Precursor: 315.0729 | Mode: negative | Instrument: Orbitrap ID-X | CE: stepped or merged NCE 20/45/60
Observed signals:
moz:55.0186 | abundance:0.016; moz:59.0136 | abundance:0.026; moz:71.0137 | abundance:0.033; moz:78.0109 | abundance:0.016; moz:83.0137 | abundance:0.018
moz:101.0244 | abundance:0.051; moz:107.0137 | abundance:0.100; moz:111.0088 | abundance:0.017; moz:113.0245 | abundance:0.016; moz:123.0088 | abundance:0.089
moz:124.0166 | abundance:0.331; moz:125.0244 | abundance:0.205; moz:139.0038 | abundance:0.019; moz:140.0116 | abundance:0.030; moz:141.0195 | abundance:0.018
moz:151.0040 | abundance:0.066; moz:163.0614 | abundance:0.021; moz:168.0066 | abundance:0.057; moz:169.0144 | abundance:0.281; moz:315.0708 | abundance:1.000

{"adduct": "[M-H]-", "formula": "C13H16O9", "rdbe": "6", "groups": "ester, phenol, alcohol, benzene ring", "smiles": "C1(O)C(OC(=O)c2cc(O)c(O)c(O)c2)COC(CO)C1O", "name": "Ginnalin C", "reported_from": "Acer rubrum, Acer pycnanthum"}
